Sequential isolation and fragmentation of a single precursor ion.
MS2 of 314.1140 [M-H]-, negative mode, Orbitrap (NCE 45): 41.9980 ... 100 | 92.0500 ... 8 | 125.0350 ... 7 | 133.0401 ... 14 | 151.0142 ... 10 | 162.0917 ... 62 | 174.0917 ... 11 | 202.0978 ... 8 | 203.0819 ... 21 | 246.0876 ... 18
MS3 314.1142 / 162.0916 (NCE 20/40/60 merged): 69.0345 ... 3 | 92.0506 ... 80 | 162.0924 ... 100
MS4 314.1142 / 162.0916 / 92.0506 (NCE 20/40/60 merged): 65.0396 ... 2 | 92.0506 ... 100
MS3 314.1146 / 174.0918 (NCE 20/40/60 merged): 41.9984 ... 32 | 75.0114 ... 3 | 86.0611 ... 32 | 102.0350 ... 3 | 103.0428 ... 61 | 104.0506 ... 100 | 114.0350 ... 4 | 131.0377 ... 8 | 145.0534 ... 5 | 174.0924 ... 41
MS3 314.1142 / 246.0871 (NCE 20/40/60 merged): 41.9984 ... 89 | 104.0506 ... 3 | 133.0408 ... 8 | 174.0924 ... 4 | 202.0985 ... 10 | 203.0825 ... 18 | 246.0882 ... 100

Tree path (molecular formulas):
C16H16N3O4-, minus C6H4N2O3 gives C10H12NO-, minus C4H6O gives C6H6N-
C16H16N3O4-, minus C5H4N2O3 gives C11H12NO-
C16H16N3O4-, minus C4H4O gives C12H12N3O3-
{"formula": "C16H17N3O4", "smiles": "c1(C(=O)NNC(=O)c2ccc(NC(=O)CCC)cc2)ccco1"}
